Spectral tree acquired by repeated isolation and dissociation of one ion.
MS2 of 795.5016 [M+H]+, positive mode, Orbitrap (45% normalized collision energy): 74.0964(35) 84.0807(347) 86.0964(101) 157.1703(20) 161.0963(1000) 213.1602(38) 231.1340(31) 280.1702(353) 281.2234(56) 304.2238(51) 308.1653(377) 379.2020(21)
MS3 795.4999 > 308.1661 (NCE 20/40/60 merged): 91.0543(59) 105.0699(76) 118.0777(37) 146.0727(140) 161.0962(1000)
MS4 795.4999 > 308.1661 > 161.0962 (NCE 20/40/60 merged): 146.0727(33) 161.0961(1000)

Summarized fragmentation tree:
C43H67N6O8+ -(C23H45N5O6)-> C20H22NO2+ -(C9H9NO)-> C11H13O+
Question: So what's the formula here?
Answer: C43H66N6O8
Question: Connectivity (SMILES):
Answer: C(=O)(NC(CC(C)C)C(=O)NC(CCCCN(CC)CC)C(=O)NC(CO)C(=O)OC)C(C)NC(=O)C(Cc1ccccc1)NC(=O)c1ccc(C(C)(C)C)cc1
